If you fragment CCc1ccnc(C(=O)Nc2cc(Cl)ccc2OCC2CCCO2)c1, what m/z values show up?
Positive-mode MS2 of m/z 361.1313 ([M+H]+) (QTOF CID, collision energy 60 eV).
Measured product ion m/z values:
idx,m/z,intensidade
1,259.064,47
2,244.041,154
3,124.077,31
4,106.066,1000
5,79.055,294
6,77.039,299
